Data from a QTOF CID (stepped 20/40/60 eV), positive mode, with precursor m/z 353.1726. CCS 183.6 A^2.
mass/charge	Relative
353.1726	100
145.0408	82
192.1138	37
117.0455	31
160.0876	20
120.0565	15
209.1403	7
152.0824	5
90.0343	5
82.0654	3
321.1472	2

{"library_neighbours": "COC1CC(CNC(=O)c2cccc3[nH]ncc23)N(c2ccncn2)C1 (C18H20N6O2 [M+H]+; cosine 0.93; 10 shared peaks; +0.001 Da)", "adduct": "[M+H]+", "formula": "C18H20N6O2", "fragments": "192.1138 C10H14N3O+; 145.0408 C8H5N2O+; 117.0455 C7H5N2+", "smiles": "COC1CC(CNC(=O)c2cccc3[nH]cnc23)N(c2ccncn2)C1"}
